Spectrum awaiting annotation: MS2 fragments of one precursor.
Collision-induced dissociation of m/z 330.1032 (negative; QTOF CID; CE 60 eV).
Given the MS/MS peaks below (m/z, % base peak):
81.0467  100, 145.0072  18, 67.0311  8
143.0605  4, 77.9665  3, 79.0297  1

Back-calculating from [M-H]-, 330.1032 + 1.0073 yields a neutral mass of 331.1105 Da.
Formula: C15H17N5O2S, +0.5 ppm, RDBE 10 (one of 57 candidates at 10 ppm).
Taking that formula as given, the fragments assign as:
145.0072 C4H5N2O2S-, loss of C11H11N3
81.0467 C4H5N2-, loss of C11H11N3O2S
77.9665 NO2S-, loss of C15H16N4
67.0311 C3H3N2-, loss of C12H13N3O2S
Which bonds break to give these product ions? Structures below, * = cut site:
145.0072 *S(=O)(=O)c1cnn(C)c1
81.0467 *c1cnn(C)c1
77.9665 *NS(*)(=O)=O
67.0311 *n1cccn1
Identified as c1(S(=O)(=O)NC(C)c2cccc(-n3cccn3)c2)cnn(C)c1 (molecular formula C15H17N5O2S).
